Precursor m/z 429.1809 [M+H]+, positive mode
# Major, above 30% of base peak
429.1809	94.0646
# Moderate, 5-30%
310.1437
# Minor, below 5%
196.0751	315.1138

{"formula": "C26H24N2O4", "fragments": "310.1437 C19H20NO3+, 196.0751 C13H10NO+, 94.0646 C6H8N+", "smiles": "O=C(Nc1ccccc1)Nc1ccc(-c2ccc(C(=O)C3CCCC3C(=O)O)cc2)cc1", "instrument": "Orbitrap ID-X", "collision_energy": "NCE 20"}
